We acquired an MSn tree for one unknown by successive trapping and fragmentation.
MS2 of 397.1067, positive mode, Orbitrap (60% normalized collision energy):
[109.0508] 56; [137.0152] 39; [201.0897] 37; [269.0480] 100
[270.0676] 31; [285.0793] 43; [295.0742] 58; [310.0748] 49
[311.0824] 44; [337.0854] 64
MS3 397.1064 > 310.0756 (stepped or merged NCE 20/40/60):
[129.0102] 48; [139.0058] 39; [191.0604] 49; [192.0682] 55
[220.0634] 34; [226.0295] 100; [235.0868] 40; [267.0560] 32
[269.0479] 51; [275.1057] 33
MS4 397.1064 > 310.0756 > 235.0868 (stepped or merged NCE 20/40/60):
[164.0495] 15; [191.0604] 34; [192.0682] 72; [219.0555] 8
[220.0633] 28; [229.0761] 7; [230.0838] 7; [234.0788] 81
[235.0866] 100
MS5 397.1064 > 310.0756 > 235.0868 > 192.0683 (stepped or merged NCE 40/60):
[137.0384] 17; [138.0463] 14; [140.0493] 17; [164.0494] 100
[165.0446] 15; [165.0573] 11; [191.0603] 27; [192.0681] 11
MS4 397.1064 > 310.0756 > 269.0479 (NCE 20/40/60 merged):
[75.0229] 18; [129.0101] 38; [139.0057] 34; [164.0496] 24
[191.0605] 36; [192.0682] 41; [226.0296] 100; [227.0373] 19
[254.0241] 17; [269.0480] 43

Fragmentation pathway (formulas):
C20H18ClN4O3+ -(C3H5NO2)-> C17H13ClN3O+ -(C2H3N)-> C15H10ClN2O+
- Which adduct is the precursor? [M+H]+
- Candidate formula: C20H17ClN4O3
- Proposed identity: I-BET762 carboxylic acid
- Elucidated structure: COc1ccc2c(c1)C(c1ccc(Cl)cc1)=NC(CC(=O)O)c1nnc(C)n1-2
